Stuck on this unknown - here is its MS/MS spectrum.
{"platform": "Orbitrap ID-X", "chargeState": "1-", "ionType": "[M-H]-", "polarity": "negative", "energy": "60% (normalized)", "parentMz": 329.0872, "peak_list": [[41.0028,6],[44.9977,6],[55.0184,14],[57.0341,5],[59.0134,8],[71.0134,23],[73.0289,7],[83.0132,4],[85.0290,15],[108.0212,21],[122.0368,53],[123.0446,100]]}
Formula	C14H18O9
Smiles	O=C(O)Cc1cc(O)ccc1OC1OC(CO)C(O)C(O)C1O
Name	Phaseoloidin
Main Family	Fabaceae
